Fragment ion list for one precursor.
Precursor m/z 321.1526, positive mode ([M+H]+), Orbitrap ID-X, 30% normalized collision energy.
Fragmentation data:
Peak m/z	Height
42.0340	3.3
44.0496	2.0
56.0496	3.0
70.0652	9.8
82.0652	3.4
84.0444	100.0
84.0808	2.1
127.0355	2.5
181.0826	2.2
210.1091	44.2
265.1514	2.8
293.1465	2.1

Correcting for [M+H]+, the parent compound comes out at 321.1526 - 1.0073 = 320.1453 Da.
Accurate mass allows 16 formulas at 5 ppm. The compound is C16H18F2N4O (+1.4 ppm, 9 rings plus double bonds).
Explained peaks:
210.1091 C12H14F2N+, loss of C4H5N3O
84.0444 C4H6NO+, loss of C12H13F2N3
82.0652 C5H8N+, loss of C11H11F2N3O
70.0652 C4H8N+, loss of C12H11F2N3O
42.0340 C2H4N+, loss of C14H15F2N3O
Annotated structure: 4-[(3,4-difluorophenyl)methyl]-1-(1-methyl-1H-1,2,3-triazole-4-carbonyl)piperidine (C16H18F2N4O), Cn1cc(C(=O)N2CCC(Cc3ccc(F)c(F)c3)CC2)nn1
